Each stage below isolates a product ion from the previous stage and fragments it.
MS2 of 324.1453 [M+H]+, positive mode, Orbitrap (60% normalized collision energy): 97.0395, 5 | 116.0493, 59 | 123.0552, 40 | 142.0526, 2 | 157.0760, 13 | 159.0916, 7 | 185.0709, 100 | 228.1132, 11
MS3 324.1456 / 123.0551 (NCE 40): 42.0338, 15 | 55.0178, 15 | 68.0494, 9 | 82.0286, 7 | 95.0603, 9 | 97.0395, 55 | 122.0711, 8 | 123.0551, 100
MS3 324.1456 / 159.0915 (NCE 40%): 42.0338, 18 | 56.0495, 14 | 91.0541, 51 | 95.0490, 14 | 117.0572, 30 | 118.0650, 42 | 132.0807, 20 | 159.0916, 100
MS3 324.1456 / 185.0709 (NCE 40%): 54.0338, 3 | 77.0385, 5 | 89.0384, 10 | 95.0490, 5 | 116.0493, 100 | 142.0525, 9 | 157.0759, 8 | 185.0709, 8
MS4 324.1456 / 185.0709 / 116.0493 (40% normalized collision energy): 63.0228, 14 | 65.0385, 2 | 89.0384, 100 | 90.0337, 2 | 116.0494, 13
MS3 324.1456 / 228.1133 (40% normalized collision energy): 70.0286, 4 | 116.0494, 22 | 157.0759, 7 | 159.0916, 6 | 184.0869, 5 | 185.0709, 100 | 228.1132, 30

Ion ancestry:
C17H18N5O2+, minus C11H11N3O gives C6H7N2O+
C17H18N5O2+, minus C7H7N3O2 gives C10H11N2+
C17H18N5O2+, minus C6H9N3O gives C11H9N2O+
C17H18N5O2+, minus C4H4N2O gives C13H14N3O+
{"formula": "C17H17N5O2", "smiles": "Cn1nc(-c2ccccc2)cc1C(=O)NCCn1ncccc1=O"}
